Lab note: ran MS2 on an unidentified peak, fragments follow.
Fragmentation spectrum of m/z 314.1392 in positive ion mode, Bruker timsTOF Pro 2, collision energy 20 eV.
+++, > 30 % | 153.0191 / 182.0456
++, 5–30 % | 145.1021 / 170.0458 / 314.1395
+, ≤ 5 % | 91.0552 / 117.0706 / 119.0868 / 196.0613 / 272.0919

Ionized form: [M+H]+. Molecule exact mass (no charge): 313.1314. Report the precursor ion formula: C18H20NO4+. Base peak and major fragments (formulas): 182.0456 C8H8NO4+, 153.0191 C7H5O4+, 145.1021 C11H13+. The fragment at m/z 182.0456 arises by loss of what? C10H12. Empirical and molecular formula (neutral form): C18H19NO4. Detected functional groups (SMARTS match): carboxylic acid, amide, benzene ring, furan. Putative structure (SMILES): C(=O)(NCC(c1ccccc1)C1CC1)c1oc(C(=O)O)cc1C. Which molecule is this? 5-[(2-cyclopropyl-2-phenylethyl)carbamoyl]-4-methylfuran-2-carboxylic acid.
